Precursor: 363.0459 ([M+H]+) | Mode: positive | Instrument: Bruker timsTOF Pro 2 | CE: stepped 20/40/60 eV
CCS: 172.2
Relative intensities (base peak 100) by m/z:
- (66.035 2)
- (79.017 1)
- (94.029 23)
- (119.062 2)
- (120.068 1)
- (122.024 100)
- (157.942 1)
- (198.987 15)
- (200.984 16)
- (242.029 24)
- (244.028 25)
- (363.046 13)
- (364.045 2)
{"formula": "C15H15BrN4O2", "fragments": "242.029 C9H13BrN3+; 198.987 C7H8BrN2+; 122.024 C6H4NO2+; 94.029 C5H4NO+", "smiles": "O=C(c1ccc(O)nc1)N1CCN(c2ccc(Br)cn2)CC1"}
